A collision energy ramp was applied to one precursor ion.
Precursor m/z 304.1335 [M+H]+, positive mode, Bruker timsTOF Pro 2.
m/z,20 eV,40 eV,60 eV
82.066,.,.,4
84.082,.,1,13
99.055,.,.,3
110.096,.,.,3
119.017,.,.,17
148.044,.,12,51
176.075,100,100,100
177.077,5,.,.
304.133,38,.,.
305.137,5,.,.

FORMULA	C12H21N3O4S
SMILES	CCN(CC(=O)N1CCNC(=O)C1)C1CCS(=O)(=O)C1
